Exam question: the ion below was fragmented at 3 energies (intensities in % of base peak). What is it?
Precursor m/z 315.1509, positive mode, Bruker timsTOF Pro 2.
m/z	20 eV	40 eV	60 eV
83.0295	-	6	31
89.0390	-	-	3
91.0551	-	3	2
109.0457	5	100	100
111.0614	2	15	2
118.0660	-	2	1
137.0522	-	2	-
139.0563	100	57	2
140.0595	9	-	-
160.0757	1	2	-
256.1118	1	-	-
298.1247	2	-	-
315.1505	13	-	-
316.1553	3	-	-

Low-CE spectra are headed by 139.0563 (C8H8FO+); high-CE spectra are headed by 109.0457 (C7H6F+).
Ion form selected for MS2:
[M+H]+
Product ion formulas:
139.0563 C8H8FO+, 111.0614 C7H8F+, 109.0457 C7H6F+, 83.0295 C5H4F+
Suggest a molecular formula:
C18H19FN2O2
What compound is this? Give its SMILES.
COc1ccc(F)cc1CNCC1CC(=O)Nc2ccccc21
